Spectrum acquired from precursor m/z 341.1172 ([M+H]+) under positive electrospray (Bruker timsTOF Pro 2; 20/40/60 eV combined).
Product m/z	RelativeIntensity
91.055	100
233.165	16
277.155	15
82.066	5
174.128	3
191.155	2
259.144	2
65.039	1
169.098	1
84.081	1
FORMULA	C15H20N2O5S
SMILES	O=C(O)CC(=O)NC1CCN(S(=O)(=O)Cc2ccccc2)CC1
